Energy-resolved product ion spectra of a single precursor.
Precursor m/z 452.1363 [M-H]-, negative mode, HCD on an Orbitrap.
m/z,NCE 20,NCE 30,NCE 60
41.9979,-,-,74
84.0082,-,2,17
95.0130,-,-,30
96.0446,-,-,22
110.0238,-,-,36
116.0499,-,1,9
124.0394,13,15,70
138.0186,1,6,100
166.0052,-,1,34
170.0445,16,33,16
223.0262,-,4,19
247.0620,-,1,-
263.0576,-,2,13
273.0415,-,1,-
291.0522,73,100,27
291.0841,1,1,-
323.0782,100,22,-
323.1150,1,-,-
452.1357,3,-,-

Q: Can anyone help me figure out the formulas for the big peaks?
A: 323.0782 C15H16ClN2O4-, 291.0522 C14H12ClN2O3-, 263.0576 C13H12ClN2O2-, 170.0445 C7H8NO4-, 166.0052 C8H5ClNO-, 124.0394 C6H6NO2-, 110.0238 C5H4NO2-, 96.0446 C5H6NO-
Q: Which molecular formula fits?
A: C24H24ClN3O4
Q: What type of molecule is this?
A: Peptidomimetics / Hybrid peptides
Q: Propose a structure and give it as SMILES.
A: COC(=O)C(Cc1c[nH]c2ccccc12)NC(=O)C1CC(=O)N(Cc2ccc(Cl)cc2)C1
